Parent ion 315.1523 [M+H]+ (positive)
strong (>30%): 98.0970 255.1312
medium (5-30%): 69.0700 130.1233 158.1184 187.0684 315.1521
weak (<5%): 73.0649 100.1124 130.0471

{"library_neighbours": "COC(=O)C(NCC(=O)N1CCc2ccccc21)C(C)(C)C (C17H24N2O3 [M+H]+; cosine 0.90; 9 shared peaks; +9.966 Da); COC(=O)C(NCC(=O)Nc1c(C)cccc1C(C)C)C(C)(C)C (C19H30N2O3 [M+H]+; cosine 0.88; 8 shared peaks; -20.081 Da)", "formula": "C15H20F2N2O3", "fragments": "255.1312 C13H17F2N2O+, 130.1233 C7H16NO+, 98.0970 C6H12N+", "smiles": "COC(=O)C(NCC(=O)Nc1ccc(F)cc1F)C(C)(C)C", "instrument": "Bruker timsTOF Pro 2", "collision_energy": "20/40/60 eV combined", "ccs": "173.6"}
